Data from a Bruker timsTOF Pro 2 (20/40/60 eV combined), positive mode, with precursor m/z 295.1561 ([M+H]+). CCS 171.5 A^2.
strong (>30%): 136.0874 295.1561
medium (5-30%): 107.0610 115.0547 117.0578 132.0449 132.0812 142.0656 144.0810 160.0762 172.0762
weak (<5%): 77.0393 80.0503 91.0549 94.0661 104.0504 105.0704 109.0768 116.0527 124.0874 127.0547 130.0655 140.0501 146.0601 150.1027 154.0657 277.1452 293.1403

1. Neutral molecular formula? C17H18N4O
2. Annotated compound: 1'-(4,5-dimethylpyrimidin-2-yl)-1,2-dihydrospiro[indole-3,3'-pyrrolidin]-2-one
3. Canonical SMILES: Cc1cnc(N2CCC3(C2)C(=O)Nc2ccccc23)nc1C
